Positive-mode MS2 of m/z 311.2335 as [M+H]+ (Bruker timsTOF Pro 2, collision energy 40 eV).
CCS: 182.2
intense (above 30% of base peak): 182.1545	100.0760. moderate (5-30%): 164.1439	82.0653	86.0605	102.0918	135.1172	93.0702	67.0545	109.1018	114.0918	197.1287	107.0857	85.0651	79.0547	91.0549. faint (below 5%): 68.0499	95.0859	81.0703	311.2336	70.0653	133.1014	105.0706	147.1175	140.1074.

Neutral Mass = 310.2256
Precursor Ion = C17H31N2O3+
Fragments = 182.1545 C11H20NO+, 164.1439 C11H18N+, 100.0760 C5H10NO+, 86.0605 C4H8NO+, 82.0653 C5H8N+
Formula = C17H30N2O3
Rdbe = 4
Groups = amide; alcohol; tertiary amine; pyrrolidine
Smiles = O=C(CN1CC(O)CC1C1CCCCC1)NCC1CCCO1
Name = 2-(2-cyclohexyl-4-hydroxypyrrolidin-1-yl)-N-[(oxolan-2-yl)methyl]acetamide
